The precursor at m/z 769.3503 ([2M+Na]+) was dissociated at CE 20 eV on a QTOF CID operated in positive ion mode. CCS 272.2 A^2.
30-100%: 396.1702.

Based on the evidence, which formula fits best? C20H24FN3O3. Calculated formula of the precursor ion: C40H48F2N6NaO6+.
